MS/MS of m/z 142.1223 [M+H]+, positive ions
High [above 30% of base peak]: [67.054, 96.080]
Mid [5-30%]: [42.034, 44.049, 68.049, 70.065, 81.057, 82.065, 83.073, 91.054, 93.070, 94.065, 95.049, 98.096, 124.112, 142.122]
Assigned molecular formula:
C8H15NO
Any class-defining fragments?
70.065 = pyrrolinium (proline/pyrrolidine immonium)
Predicted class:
Alkaloids and derivatives / Tropane alkaloids
Which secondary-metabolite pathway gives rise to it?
Alkaloids / Ornithine alkaloids
Name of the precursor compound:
Tropine
Please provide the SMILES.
CN1C2CCC1CC(O)C2
Taxonomic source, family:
Solanaceae
Instrument:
Orbitrap ID-X
Which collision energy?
60% (normalized)
